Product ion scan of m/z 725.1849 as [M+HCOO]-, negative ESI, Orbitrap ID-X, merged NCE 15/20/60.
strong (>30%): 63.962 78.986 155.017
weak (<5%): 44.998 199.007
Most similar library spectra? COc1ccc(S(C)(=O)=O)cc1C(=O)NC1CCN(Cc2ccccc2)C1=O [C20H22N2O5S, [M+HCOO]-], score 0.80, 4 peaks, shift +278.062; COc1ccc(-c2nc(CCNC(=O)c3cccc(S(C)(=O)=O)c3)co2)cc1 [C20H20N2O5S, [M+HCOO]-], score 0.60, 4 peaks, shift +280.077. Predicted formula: C34H36N2O9S2. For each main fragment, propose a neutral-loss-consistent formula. 155.017 C7H7O2S-; 78.986 CH3O2S-; 63.962 O2S-. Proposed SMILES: COC(=O)CN(c1ccc(CN(c2ccc(OCc3ccc(C)cc3)c(C(=O)OC)c2)S(=O)(=O)Cc2ccccc2)cc1)S(C)(=O)=O. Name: PTP1B-IN-2.
